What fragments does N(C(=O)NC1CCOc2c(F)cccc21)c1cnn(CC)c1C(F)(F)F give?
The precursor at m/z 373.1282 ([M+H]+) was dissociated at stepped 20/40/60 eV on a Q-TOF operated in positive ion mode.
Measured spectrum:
77.039 (int. 8) [C6H5+]
103.054 (int. 41) [C8H7+]
123.061 (int. 38) [C8H8F+]
131.049 (int. 3) [C9H7O+]
132.037 (int. 5) [C4H4F2N3+]
135.031 (int. 4)
151.056 (int. 100)
158.017 (int. 22) [C5H2F2N3O+]
163.061 (int. 5) [C7H7N4O+]
178.023 (int. 5) [C5H3F3N3O+]
183.068 (int. 6) [C7H8FN4O+]
186.048 (int. 21)
203.075 (int. 26)
206.054 (int. 6) [C7H7F3N3O+]
223.081 (int. 29)
373.128 (int. 14) [C16H17F4N4O2+]
CCS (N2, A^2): 177.2
